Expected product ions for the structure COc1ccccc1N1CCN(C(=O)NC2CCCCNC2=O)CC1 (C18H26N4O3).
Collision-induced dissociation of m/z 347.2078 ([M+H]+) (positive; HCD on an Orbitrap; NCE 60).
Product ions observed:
pk 56.0495 5.5 C3H6N+
pk 69.0699 19.8 C5H9+
pk 70.0651 9.0 C4H8N+
pk 84.0808 31.3 C5H10N+
pk 94.0652 6.5 C6H8N+
pk 110.0601 5.9 C6H8NO+
pk 111.0917 19.7 C6H11N2+
pk 118.0651 24.3 C8H8N+
pk 120.0444 23.9 C7H6NO+
pk 121.0523 24.2 C7H7NO+
pk 127.0866 8.4 C6H11N2O+
pk 133.0523 6.1 C8H7NO+
pk 134.0601 15.6 C8H8NO+
pk 136.0758 10.5 C8H10NO+
pk 148.0757 9.0 C9H10NO+
pk 150.0914 100.0 C9H12NO+
pk 155.0815 32.3 C7H11N2O2+
pk 190.1102 11.8 C11H14N2O+
pk 191.1180 6.7 C11H15N2O+
pk 193.1337 50.8 C11H17N2O+
